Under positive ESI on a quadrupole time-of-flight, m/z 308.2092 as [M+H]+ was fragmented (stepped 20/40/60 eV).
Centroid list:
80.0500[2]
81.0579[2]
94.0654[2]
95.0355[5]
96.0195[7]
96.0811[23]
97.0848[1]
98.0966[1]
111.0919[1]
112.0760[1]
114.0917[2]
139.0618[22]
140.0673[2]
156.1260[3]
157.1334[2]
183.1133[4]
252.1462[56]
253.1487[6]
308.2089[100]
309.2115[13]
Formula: C15H25N5O2
Smiles: CN1CCC2OCCN(C(=O)c3ncn(C(C)(C)C)n3)C2C1
Name: 1-tert-butyl-3-{6-methyl-octahydro-2H-pyrido[4,3-b][1,4]oxazine-4-carbonyl}-1H-1,2,4-triazole
